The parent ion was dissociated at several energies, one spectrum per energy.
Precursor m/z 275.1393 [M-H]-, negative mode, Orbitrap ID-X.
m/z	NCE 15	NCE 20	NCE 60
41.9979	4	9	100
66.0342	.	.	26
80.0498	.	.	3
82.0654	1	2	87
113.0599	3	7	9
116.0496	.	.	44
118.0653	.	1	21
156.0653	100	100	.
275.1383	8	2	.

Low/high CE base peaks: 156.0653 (C7H10NO3-) / 41.9979 (CNO-).
Best-fit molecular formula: C15H20N2O3
What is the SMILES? CC(C)CC(NC(=O)N1CCc2ccccc21)C(=O)O
Name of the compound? (Indoline-1-carbonyl)-L-leucine
